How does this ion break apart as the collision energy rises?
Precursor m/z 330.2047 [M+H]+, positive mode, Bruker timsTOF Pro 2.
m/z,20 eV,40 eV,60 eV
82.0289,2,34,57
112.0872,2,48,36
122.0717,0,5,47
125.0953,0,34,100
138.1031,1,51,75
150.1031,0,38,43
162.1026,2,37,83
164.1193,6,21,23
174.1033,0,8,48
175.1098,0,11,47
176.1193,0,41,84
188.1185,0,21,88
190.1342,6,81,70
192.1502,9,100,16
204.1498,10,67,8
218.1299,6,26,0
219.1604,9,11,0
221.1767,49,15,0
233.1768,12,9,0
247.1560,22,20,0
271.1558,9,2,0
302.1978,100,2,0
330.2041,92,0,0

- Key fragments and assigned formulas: 247.1560 C13H19N4O+, 221.1767 C12H21N4+, 219.1604 C12H19N4+, 218.1299 C12H16N3O+, 204.1498 C12H18N3+, 192.1502 C11H18N3+, 190.1342 C11H16N3+, 188.1185 C11H14N3+
- Which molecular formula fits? C16H23N7O
- Report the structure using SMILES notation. CC(C)c1n[nH]c(C2CN(C(=O)c3cnnn3C)CC2C2CC2)n1
